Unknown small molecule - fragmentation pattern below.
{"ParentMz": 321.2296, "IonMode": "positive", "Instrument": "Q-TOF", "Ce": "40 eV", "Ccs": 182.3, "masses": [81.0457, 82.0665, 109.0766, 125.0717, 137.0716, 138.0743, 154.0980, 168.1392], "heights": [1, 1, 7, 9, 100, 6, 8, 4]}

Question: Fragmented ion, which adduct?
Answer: [M+H]+
Question: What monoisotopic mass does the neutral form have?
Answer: 320.2212
Question: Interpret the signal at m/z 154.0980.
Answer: C7H12N3O+
Question: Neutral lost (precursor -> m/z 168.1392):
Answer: C7H11N3O
Question: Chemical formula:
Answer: C17H28N4O2
Question: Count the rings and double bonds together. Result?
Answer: 6
Question: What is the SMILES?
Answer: NCC(C(=O)NCc1cnc2n1CCOC2)C1CCCCCC1
